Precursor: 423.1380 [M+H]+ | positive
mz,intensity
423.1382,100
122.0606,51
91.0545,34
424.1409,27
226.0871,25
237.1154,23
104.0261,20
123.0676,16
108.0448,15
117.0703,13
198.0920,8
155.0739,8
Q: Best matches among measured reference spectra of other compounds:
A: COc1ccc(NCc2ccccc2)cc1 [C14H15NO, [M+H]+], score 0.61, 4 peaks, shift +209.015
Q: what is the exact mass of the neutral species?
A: 422.1300
Q: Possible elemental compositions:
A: C23H22N2O4S (+1.6 ppm), C15H32ClO7PS (+2.9 ppm), C22H21F3O5 (-8.0 ppm); 221 CHNOPSFCl formulas within 10 ppm
Q: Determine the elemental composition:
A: C23H22N2O4S
Q: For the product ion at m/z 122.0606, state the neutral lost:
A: C16H15NO3S
Q: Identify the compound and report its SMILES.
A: c1cccc(C2CN(C(=O)c3ccc(S(=O)(=O)Nc4ccc(OC)cc4)cc3)C2)c1
Q: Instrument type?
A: Bruker timsTOF Pro 2
Q: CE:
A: 20/40/60 eV combined
Q: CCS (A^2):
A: 210.7
